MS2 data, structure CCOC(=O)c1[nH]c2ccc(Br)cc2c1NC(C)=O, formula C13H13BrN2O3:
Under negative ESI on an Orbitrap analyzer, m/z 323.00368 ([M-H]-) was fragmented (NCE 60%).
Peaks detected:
78.91824/100 "Br-"
218.95538/17 "C9H4BrN2-"
208.97100/15 "C8H6BrN2-"
153.04505/8
232.97110/7 "C10H6BrN2-"
276.96097/4 "C11H6BrN2O2-"
